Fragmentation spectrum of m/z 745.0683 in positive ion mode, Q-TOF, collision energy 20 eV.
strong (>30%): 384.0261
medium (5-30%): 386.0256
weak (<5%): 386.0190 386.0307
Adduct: [2M+Na]+
Monoisotopic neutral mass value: 361.0387
Formula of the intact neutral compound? C14H16ClNO6S
